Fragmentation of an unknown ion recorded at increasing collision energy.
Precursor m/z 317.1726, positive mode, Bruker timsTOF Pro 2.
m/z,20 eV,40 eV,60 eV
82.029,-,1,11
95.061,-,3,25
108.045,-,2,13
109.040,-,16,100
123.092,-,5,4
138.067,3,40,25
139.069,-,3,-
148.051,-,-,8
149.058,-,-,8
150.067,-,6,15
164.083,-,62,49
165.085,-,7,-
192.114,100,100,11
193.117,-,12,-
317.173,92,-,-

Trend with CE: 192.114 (C10H14N3O+) dominant early, 109.040 (C5H5N2O+) dominant late.
{"adduct": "[M+H]+", "formula": "C15H20N6O2", "smiles": "CNC(=O)c1ccn(C2CCCN(c3nccc(OC)n3)C2)n1"}
